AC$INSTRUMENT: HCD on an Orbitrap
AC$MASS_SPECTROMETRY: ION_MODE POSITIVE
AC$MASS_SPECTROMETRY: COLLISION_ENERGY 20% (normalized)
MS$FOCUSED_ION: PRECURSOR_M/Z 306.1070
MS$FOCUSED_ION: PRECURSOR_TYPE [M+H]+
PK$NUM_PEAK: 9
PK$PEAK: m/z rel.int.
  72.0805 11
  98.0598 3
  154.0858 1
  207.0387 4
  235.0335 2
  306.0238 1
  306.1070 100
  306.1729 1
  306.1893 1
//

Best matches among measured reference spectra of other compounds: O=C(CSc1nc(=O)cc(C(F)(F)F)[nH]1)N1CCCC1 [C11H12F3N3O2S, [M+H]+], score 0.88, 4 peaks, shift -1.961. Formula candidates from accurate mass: C15H16FN3OS (-0.3 ppm), C14H18ClF2NO2 (+1.0 ppm), C17H20ClNS (-2.5 ppm), C14H15N3O5 (-4.7 ppm); 21 CHNOPSFCl formulas within 5 ppm. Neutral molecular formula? C15H16FN3OS. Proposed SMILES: O=C(Cc1csc(Nc2ccc(F)cc2)n1)N1CCCC1.
